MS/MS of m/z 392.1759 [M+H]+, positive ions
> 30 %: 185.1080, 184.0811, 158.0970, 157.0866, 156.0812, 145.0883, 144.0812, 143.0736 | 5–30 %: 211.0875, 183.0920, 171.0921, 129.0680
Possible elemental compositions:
C11H31ClN7O2PS (0.0 ppm), C18H25N5O3S (+2.1 ppm), C17H30ClN3O3S (-2.6 ppm), C16H22FN9S (-4.3 ppm), C14H29Cl2F2N5O (-7.9 ppm); 98 CHNOPSFCl formulas within 10 ppm
Give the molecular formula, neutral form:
C18H25N5O3S
What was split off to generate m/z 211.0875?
C5H15N3O2S
Enter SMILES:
c1(-n2nnc(C(=O)NC(C)CC)c2C)cccc2c1CCN(S(C)(=O)=O)C2
Which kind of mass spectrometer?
Bruker timsTOF Pro 2
CE:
60 eV
CCS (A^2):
195.3
